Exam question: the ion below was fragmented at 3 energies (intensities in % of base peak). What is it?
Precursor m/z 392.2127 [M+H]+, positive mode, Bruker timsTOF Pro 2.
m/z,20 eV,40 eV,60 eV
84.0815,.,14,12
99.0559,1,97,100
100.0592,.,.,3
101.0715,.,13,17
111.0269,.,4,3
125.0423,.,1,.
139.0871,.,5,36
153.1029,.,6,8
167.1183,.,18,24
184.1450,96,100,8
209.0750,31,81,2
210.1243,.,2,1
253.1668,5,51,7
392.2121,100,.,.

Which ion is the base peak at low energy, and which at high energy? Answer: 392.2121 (C19H30N5O2S+) and 99.0559 (C4H7N2O+), respectively.
1. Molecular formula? C19H29N5O2S
2. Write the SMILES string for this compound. O=C(NCCN1CCc2sccc2C1)N1CCC(N2CCCNC2=O)CC1
